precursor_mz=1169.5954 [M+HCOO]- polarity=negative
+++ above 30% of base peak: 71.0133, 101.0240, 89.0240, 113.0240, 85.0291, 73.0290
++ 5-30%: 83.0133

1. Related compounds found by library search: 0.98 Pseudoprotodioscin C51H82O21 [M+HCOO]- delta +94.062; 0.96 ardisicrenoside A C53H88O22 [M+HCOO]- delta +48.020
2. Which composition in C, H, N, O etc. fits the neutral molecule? C54H92O24
3. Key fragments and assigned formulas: 101.0240 C4H5O3-, 89.0240 C3H5O3-, 71.0133 C3H3O2-
4. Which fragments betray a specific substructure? 113.0240 = hexuronic-acid or hexose ring fragment
5. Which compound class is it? Steroidal glycosides
6. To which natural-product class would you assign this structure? Terpenoids > Triterpenoids > Cucurbitane triterpenoids
7. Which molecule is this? Mogroside IV-A
8. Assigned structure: CC(CCC(OC1OC(COC2OC(CO)C(O)C(O)C2O)C(O)C(O)C1O)C(C)(C)O)C1CCC2(C)C3CC=C4C(CCC(OC5OC(COC6OC(CO)C(O)C(O)C6O)C(O)C(O)C5O)C4(C)C)C3(C)C(O)CC12C
9. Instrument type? Orbitrap ID-X
10. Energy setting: NCE 60%
